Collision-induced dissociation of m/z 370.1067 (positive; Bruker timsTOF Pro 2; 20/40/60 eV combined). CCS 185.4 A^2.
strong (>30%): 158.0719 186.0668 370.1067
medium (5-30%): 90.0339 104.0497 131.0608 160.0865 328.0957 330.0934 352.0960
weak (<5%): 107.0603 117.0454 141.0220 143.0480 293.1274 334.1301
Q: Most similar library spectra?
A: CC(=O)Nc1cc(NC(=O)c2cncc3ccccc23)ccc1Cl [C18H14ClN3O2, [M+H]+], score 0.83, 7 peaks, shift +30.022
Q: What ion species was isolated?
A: [M+H]+
Q: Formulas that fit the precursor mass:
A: C18H16ClN5O2 (+0.5 ppm), C9H17F5N5O3P (+1.4 ppm), C16H12F5N5 (-5.0 ppm); 116 CHNOPSFCl formulas within 10 ppm
Q: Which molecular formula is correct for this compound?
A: C18H16ClN5O2
Q: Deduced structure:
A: CC(=O)Nc1ccc(NC(=O)c2cncc(-c3cnn(C)c3)c2)cc1Cl
Q: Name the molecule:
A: N-(3-chloro-4-acetamidophenyl)-5-(1-methyl-1H-pyrazol-4-yl)pyridine-3-carboxamide
